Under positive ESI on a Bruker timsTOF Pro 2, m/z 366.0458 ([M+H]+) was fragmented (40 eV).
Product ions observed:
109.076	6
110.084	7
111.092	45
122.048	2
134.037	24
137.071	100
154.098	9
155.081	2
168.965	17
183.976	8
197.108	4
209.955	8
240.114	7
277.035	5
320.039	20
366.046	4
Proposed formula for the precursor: C15H17BrN3O3+
m/z 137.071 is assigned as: C7H9N2O+
What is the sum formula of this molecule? C15H16BrN3O3
What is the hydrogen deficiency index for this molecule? 9
Key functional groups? carboxylic acid, amide, benzene ring, pyrazole, aryl bromide
Structure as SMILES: Cc1nn(C)c(C)c1C(=O)NC(C(=O)O)c1ccccc1Br
